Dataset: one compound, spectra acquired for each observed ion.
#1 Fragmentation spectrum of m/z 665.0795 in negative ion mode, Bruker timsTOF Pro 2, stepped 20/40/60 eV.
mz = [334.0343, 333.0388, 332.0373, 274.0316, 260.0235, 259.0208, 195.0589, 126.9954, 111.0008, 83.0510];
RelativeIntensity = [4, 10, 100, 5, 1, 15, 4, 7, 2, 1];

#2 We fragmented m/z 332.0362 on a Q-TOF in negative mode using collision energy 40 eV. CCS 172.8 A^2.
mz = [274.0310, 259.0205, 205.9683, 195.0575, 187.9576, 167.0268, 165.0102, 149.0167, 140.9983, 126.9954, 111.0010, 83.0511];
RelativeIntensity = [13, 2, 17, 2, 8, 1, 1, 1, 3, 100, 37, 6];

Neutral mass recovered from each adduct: 333.0434 from 665.0795 as [2M-H]-; 333.0435 from 332.0362 as [M-H]-.
FORMULA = C13H16ClNO5S
FRAGMENTS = from the [2M-H]- precursor, 332.0373 C13H15ClNO5S-; 274.0316 C11H13ClNO3S-; 195.0589 C11H12ClO-; 126.9954 C6H4ClO-
SMILES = O=C(O)CNS(=O)(=O)c1cc(Cl)ccc1OCC1CCC1
